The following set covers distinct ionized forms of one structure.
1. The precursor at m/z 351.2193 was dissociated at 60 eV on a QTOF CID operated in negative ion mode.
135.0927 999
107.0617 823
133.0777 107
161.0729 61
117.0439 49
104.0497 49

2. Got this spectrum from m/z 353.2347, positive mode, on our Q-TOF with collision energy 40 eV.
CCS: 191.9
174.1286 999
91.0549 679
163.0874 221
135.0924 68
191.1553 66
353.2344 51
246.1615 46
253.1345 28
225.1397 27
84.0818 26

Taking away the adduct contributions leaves 352.2266 from 351.2193 as [M-H]-; 352.2274 from 353.2347 as [M+H]+.
{"formula": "C21H28N4O", "fragments": "from the [M+H]+ precursor, 191.1553 C12H19N2+; 174.1286 C12H16N+; 163.0874 C9H11N2O+; 135.0924 C8H11N2+; 91.0549 C7H7+", "smiles": "O=C(Cc1n[nH]c2c1CCCC2)NC1CCCN(Cc2ccccc2)C1", "name": "N-(1-benzylpiperidin-3-yl)-2-(4,5,6,7-tetrahydro-1H-indazol-3-yl)acetamide"}
